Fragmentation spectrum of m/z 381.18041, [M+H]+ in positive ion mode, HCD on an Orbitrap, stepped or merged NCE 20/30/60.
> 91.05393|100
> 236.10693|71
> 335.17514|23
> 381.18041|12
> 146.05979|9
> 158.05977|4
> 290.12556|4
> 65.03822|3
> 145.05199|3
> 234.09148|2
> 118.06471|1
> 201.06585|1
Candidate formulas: C14H28N4O6S (+0.5 ppm), C22H24N2O4 (-1.2 ppm), C16H25N6O3P (+1.5 ppm), C16H30Cl2N4O2 (-3.8 ppm); 42 CHNOPSFCl formulas within 5 ppm. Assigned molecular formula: C22H24N2O4. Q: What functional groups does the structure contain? carboxylic acid, amide, benzene ring, indole. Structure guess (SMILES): CC(C)C(NC(=O)Cn1ccc2ccc(OCc3ccccc3)cc21)C(=O)O.
